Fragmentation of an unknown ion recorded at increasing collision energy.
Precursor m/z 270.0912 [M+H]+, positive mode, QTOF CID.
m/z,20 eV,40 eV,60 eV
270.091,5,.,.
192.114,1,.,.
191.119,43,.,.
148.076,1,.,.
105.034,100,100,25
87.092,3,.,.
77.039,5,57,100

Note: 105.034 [C7H5O+] is the top peak at low CE, replaced by 77.039 [C6H5+] once the energy is high.
- Which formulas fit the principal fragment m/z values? 191.119 C11H15N2O+, 105.034 C7H5O+, 77.039 C6H5+
- MolecularFormula: C11H15N3O3S
- Which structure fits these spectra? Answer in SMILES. NS(=O)(=O)N1CCN(C(=O)c2ccccc2)CC1
